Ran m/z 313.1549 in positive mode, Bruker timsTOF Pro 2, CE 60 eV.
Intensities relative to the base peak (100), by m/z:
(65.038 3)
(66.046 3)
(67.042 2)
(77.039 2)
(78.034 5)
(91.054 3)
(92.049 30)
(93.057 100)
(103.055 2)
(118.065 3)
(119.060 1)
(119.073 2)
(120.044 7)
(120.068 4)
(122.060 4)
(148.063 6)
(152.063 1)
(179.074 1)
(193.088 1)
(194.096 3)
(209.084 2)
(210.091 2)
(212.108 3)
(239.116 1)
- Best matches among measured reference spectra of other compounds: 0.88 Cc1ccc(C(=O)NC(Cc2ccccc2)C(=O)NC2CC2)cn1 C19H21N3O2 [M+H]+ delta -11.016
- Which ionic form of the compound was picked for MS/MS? [M+H]+
- Monoisotopic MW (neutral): 312.1474
- Which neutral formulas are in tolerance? C18H20N2O3 (+0.7 ppm), C15H27ClF2S (-4.4 ppm), C18H23ClF2 (+6.4 ppm), C12H22F2N2O5 (-6.6 ppm), C10H25ClN6OS (-7.3 ppm); 38 CHNOPSFCl formulas within 10 ppm
- Formula: C18H20N2O3
- Can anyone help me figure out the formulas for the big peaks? 148.063 C8H8N2O+, 120.044 C7H6NO+, 93.057 C6H7N+, 92.049 C6H6N+, 78.034 C5H4N+
- Structural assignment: C(Cc1ccccc1)(NC(=O)c1ccc(C)nc1)C(=O)OCC
